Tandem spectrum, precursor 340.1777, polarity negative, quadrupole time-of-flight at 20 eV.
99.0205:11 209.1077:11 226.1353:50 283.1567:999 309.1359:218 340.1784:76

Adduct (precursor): [M-H]-
Theoretical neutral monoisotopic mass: 341.1852
What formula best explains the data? C18H23N5O2
Which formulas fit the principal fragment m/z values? 309.1359 C17H17N4O2-, 283.1567 C16H19N4O-, 226.1353 C14H16N3-
Enter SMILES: CNC(=O)NCC(=O)N1CCCCC1c1nc(-c2ccccc2)c[nH]1
Give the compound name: 3-methyl-1-{2-oxo-2-[2-(4-phenyl-1H-imidazol-2-yl)piperidin-1-yl]ethyl}urea
